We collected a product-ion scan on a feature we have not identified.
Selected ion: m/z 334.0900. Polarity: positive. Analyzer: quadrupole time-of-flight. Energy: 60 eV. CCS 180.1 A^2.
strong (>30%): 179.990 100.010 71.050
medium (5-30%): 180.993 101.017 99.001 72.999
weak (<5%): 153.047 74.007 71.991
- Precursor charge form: [M+H]+
- Elemental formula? C12H19N3O4S2
- Proposed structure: CC(C)(C)NS(=O)(=O)c1cnc(NC(=O)C2CCCO2)s1
